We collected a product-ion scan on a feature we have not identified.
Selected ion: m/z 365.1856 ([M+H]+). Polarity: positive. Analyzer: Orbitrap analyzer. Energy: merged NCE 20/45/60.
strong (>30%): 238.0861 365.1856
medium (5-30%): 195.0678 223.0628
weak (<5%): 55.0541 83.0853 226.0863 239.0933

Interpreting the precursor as [M+H]+ gives M = 365.1856 - 1.0073, i.e. 364.1783 Da.
30 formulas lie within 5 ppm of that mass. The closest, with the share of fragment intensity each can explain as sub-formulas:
C12H22F2N8O3 +0.1 ppm, 76%
C22H24N2O3 -1.0 ppm, 98%
C13H26FN6O3P -1.3 ppm, 76%
The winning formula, C22H24N2O3, shows a -1.0 ppm deviation and RDBE 12.
Breaking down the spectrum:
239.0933 C15H13NO2+, loss of C7H12NO
238.0861 C15H12NO2+, loss of C7H13NO
226.0863 C14H12NO2+, loss of C8H13NO
223.0628 C14H9NO2+, loss of C8H16NO
195.0678 C13H9NO+, loss of C9H16NO2
83.0853 C6H11+, loss of C16H14N2O3
Fragment-to-structure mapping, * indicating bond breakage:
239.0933 *Cc1ccc(-c2nc3cc(OC)ccc3o2)cc1
238.0861 *Cc1ccc(-c2nc3cc(OC)ccc3o2)cc1
226.0863 *c1ccc(-c2nc3cc(OC)ccc3o2)cc1
223.0628 *c1ccc(-c2nc3cc(OC)ccc3o2)cc1
Identity: N-[4-(5-methoxy-1,3-benzoxazol-2-yl)benzyl]cyclohexanecarboxamide, C22H24N2O3, structure COc1ccc2oc(-c3ccc(CNC(=O)C4CCCCC4)cc3)nc2c1.
